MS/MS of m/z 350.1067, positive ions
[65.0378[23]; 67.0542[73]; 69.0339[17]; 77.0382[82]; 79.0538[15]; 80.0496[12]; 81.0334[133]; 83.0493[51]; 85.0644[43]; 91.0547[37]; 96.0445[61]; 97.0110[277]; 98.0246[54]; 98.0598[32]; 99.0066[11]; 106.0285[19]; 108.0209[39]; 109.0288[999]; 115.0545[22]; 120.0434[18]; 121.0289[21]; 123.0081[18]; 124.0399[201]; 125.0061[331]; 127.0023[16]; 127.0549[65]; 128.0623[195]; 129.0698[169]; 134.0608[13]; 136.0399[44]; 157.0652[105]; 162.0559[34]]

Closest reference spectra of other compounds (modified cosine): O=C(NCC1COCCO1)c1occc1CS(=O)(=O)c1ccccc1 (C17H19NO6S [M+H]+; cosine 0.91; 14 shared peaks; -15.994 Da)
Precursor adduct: [M+H]+
Exact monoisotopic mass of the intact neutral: 349.0984
What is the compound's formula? C17H19NO5S
Key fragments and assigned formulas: 125.0061 C6H5OS+; 109.0288 C6H5O2+; 97.0110 C5H5S+
Please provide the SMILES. c1(C(=O)NCC2CCCO2)occc1CS(=O)(=O)c1ccccc1
Instrument: Bruker timsTOF Pro 2
Which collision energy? 60 eV
CCS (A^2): 178.6
